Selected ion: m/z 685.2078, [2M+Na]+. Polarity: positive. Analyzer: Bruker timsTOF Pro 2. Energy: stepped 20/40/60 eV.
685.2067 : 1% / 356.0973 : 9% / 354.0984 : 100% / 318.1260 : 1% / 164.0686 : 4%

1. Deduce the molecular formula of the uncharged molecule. C14H21NO6S
2. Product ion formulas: 354.0984 C14H21NNaO6S+, 164.0686 C7H11NNaO2+
3. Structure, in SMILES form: COCC1(C(=O)OC)CCCCN1S(=O)(=O)c1ccc(C)o1
